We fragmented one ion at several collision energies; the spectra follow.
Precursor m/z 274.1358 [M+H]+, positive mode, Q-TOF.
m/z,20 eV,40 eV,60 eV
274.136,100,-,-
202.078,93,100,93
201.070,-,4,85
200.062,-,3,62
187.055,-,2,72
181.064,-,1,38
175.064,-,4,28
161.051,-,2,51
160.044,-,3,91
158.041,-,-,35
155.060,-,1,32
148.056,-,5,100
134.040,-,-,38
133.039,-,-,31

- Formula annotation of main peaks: 202.078 C11H9FN3+, 200.062 C11H7FN3+, 158.041 C10H5FN+, 155.060 C10H7N2+
- Neutral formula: C15H16FN3O
- SMILES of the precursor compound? Cc1cc(F)cc2c(NC(C)CCO)c(C#N)cnc12
